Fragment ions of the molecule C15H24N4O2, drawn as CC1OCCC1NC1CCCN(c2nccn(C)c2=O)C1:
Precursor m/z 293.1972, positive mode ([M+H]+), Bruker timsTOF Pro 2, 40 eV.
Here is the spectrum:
111.0555 = 0.027 = C5H7N2O+
123.0560 = 0.034 = C6H7N2O+
126.0667 = 0.038 = C5H8N3O+
138.0667 = 0.268 = C6H8N3O+
150.0666 = 0.034 = C7H8N3O+
151.0863 = 0.060 = C8H11N2O+
163.0875 = 0.055 = C9H11N2O+
164.0828 = 0.496 = C8H10N3O+
164.1190 = 0.027 = C9H14N3+
175.0870 = 0.031 = C10H11N2O+
192.1138 = 1.000 = C10H14N3O+
CCS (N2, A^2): 165.4
